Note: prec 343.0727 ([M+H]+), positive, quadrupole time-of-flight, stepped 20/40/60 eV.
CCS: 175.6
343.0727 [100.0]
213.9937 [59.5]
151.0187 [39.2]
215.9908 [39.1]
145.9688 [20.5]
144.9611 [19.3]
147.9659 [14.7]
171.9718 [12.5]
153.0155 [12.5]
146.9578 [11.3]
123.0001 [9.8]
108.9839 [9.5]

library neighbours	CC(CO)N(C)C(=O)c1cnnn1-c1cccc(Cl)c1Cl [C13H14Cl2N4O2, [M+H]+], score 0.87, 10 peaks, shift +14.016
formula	C14H16Cl2N4O2
fragments	213.9937 C8H6Cl2N3+; 145.9688 C6H4Cl2+; 144.9611 C6H3Cl2+
smiles	CC(C)C(O)CNC(=O)c1cnnn1-c1cccc(Cl)c1Cl
